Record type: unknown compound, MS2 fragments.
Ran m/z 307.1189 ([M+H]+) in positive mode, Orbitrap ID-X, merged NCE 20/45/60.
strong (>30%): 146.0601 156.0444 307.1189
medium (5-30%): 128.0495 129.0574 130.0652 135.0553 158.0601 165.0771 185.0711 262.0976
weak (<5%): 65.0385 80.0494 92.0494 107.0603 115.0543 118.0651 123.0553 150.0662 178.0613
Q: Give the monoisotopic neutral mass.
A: 306.1117
Q: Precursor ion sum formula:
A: C17H15N4O2+
Q: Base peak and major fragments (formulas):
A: 158.0601 C10H8NO+, 156.0444 C10H6NO+, 130.0652 C9H8N+
Q: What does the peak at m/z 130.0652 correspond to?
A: C9H8N+
Q: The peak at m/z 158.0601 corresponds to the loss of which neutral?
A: C7H7N3O
Q: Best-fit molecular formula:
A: C17H14N4O2
Q: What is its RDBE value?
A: 13
Q: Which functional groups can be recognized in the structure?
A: amide, benzene ring, pyridine, pyrimidine
Q: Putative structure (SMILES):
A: c1nc2c(c(=O)[nH]1)CCN(C(=O)c1cncc3ccccc13)C2
Q: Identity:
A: 7-(isoquinoline-4-carbonyl)-3H,4H,5H,6H,7H,8H-pyrido[3,4-d]pyrimidin-4-one
